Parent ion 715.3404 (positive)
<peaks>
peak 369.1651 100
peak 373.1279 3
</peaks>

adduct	[2M+Na]+
formula	C16H22N6O3
fragments	369.1651 C16H22N6NaO3+
instrument	Bruker timsTOF Pro 2
collision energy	20/40/60 eV combined
ccs	260.7
